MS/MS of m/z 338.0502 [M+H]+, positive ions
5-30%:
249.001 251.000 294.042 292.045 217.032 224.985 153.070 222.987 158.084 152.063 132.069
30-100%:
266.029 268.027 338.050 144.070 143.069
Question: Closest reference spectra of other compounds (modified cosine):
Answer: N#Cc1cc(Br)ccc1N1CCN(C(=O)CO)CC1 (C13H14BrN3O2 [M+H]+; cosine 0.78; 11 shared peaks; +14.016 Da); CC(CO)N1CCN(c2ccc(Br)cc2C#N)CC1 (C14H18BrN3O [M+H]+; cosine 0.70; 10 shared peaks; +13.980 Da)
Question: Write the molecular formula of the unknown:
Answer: C14H16BrN3O2
Question: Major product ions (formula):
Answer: 292.045 C13H15BrN3+, 266.029 C11H13BrN3+, 249.001 C11H10BrN2+, 222.987 C9H8BrN2+, 144.070 C9H8N2+
Question: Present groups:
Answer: amide; alcohol; aniline nitrogen; nitrile; benzene ring; piperazine; aryl bromide
Question: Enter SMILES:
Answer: CC(O)C(=O)N1CCN(c2ccc(Br)cc2C#N)CC1
Question: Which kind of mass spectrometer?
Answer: Bruker timsTOF Pro 2
Question: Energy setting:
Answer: stepped 20/40/60 eV
Question: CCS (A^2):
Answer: 164.4
